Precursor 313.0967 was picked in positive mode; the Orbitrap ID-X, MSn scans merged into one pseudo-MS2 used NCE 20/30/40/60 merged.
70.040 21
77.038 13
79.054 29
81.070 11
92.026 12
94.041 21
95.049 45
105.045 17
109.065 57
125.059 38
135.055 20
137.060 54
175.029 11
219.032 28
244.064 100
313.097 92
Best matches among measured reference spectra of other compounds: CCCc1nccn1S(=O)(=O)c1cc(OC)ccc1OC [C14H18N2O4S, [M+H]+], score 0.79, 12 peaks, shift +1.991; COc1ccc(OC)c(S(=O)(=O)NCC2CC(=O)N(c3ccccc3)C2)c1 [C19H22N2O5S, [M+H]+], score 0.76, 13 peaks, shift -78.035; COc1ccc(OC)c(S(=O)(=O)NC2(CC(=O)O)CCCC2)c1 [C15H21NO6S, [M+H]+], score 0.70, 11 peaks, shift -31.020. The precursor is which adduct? [M+H]+. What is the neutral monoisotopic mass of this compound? 312.0892. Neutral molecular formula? C12H16N4O4S. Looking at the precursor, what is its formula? C12H17N4O4S+. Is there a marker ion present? 77.038 = phenyl. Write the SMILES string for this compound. COc1ccc(S(=O)(=O)NCCn2cncn2)cc1OC.
